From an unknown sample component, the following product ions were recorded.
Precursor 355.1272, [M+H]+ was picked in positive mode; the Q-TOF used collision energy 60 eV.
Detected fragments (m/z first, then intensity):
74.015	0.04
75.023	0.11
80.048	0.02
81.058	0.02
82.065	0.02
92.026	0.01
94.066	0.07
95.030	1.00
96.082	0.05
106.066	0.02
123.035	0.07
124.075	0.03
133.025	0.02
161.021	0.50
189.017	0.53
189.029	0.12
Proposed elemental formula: C17H17F3N2O3. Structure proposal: N1(C(=O)c2cccc(OC(F)(F)F)c2)CCOCC1c1cccn1C.
